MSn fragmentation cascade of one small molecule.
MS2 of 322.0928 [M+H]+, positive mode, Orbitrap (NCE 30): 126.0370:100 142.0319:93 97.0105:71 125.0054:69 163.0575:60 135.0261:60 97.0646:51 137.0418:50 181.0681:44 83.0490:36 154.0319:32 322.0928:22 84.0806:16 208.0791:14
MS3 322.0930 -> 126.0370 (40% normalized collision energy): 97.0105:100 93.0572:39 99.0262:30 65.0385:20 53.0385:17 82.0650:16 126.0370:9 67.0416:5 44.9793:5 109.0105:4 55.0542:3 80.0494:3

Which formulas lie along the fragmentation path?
C16H20NO2S2+ -(C10H12O2S)-> C6H8NS+
{"formula": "C16H19NO2S2", "smiles": "O=C(Cc1cccs1)NCC1(c2cccs2)CCOCC1"}
